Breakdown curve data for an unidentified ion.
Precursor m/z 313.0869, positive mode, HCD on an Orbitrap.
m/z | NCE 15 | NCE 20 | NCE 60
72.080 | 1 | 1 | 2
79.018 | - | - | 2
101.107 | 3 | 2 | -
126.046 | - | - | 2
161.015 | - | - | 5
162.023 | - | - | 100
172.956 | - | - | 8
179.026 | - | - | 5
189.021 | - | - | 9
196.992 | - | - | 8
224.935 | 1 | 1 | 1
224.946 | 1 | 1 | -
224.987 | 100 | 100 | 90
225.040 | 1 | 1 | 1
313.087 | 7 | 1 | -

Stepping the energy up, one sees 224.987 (C11H7Cl2O+) lose its lead to 162.023 (C10H7Cl+).
Ionization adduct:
[M+H]+
Write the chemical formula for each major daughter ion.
224.987 C11H7Cl2O+; 162.023 C10H7Cl+
Neutral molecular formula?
C15H18Cl2N2O
Give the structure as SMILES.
c1(-c2ccc(CNCCN(C)C)o2)cc(Cl)cc(Cl)c1
